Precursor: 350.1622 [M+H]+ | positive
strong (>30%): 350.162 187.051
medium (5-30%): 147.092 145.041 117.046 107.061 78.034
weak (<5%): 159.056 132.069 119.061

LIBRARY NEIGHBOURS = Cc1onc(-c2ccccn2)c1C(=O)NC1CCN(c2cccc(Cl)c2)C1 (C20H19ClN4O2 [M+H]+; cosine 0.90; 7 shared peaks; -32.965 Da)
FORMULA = C19H19N5O2
FRAGMENTS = 187.051 C10H7N2O2+, 147.092 C9H11N2+, 145.041 C8H5N2O+, 117.046 C7H5N2+, 78.034 C5H4N+
RDBE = 13
SMILES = Cc1onc(-c2ccccn2)c1C(=O)NC1CCN(c2ccccn2)C1
INSTRUMENT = Bruker timsTOF Pro 2
COLLISION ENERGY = stepped 20/40/60 eV
CCS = 182.0
